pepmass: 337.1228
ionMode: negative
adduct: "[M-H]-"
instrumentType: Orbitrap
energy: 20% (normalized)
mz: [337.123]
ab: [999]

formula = C16H22N2O4S
